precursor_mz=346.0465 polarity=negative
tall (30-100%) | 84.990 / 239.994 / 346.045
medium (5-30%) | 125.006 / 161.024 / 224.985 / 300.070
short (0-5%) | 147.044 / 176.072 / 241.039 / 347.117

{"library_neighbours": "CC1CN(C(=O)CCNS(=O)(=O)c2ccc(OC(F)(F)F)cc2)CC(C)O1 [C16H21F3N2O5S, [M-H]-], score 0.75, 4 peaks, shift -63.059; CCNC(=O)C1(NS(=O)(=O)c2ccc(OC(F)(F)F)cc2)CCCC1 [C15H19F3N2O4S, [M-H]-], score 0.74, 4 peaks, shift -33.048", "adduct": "[M-H]-", "candidate_formulas": "C21H14ClNS (+0.7 ppm), C11H12ClF2N7S (+1.8 ppm), C13H12F3N3O3S (-3.9 ppm); 109 CHNOPSFCl formulas within 10 ppm", "formula": "C13H12F3N3O3S", "fragments": "239.994 C7H5F3NO3S-, 224.985 C7H4F3O3S-, 125.006 C6H5OS-, 84.990 CF3O-", "smiles": "O=S(=O)(c1ccc(OC(F)(F)F)cc1)N1CC(c2cc[nH]n2)C1", "instrument": "Bruker timsTOF Pro 2", "collision_energy": "20/40/60 eV combined", "ccs": "168.1"}
